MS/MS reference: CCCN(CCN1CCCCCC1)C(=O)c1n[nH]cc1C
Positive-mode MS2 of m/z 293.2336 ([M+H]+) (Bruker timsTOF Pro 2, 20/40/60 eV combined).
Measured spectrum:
+++ > 30 %: 108.0560 194.1292 | ++ 5–30 %: 109.0400 152.0823 293.2340 | + ≤ 5 %: 126.1282
CCS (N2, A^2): 172.3
